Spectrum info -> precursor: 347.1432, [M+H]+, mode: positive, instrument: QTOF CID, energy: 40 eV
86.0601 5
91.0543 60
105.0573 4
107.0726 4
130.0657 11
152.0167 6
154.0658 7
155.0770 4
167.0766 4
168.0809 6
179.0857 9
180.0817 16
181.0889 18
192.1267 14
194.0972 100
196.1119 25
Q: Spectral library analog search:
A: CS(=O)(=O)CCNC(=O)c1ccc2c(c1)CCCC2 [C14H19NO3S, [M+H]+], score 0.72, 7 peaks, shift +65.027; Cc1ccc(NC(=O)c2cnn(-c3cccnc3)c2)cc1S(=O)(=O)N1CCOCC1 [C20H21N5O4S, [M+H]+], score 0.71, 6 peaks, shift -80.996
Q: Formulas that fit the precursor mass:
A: C18H22N2O3S (+2.3 ppm), C20H20F2O3 (-6.1 ppm), C11H19FN8O2S (+6.8 ppm), C15H26N2O3S2 (-7.4 ppm), C9H21F2N6O4P (+8.5 ppm); 78 CHNOPSFCl formulas within 10 ppm
Q: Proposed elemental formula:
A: C18H22N2O3S
Q: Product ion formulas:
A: 192.1267 C11H16N2O+, 152.0167 C7H6NOS+, 130.0657 C9H8N+, 107.0726 C7H9N+, 105.0573 C7H7N+, 91.0543 C7H7+, 86.0601 C4H8NO+
Q: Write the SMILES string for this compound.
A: O=S(=O)(Cc1ccccc1)Nc1cccc(CN2CCOCC2)c1
